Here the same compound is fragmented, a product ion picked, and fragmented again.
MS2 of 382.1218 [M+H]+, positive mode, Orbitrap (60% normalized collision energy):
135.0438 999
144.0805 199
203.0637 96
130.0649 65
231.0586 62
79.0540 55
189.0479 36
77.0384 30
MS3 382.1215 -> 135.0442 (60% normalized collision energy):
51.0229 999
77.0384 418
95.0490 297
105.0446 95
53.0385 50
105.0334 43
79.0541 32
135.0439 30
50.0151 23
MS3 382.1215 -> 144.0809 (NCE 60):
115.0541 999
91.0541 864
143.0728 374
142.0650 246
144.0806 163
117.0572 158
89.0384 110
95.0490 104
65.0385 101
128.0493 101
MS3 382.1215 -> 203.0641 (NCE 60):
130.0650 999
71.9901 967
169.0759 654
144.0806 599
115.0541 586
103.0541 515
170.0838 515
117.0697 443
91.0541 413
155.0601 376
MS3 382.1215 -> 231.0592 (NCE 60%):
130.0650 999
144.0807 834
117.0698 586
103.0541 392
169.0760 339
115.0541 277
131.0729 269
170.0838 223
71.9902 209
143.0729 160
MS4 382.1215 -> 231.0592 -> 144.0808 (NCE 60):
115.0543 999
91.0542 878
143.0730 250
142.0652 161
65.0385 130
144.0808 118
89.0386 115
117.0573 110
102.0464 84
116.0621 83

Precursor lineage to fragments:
C20H20N3O3S+ -(C12H13N3OS)-> C8H7O2+
C20H20N3O3S+ -(C9H9NO3)-> C11H11N2S+
C20H20N3O3S+ -(C8H9NO2)-> C12H11N2OS+
{"formula": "C20H19N3O3S", "smiles": "Cc1ccccc1-n1ccnc1SCC(=O)NCc1ccc2c(c1)OCO2"}
